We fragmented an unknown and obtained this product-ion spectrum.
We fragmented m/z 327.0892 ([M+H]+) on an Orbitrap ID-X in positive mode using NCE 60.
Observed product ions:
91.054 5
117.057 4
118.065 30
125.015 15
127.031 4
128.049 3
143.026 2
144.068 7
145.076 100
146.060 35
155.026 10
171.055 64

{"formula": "C18H15ClN2O2", "smiles": "c1ccc2c(NC(=O)Cc3cc(Cl)ccc3OC)cncc2c1", "name": "2-(5-chloro-2-methoxyphenyl)-N-(isoquinolin-4-yl)acetamide"}
